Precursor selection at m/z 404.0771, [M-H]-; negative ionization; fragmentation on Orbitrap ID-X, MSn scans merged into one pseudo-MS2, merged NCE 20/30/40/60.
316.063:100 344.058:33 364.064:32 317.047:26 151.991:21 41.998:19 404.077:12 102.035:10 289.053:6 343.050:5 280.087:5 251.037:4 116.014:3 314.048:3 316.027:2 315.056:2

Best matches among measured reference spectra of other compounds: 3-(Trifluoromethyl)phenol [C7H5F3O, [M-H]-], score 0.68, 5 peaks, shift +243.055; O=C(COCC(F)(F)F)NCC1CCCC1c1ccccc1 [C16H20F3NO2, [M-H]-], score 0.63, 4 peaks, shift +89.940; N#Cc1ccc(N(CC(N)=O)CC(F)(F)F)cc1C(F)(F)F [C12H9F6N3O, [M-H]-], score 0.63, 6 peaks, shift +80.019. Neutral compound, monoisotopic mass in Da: 405.0856. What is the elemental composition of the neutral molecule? C20H15ClF3N3O. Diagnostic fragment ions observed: 41.998 = cyanate. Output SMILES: N#Cc1ccc(C2(C3CC3)c3cc(Cl)ccc3NC(=O)N2CC(F)(F)F)cc1.
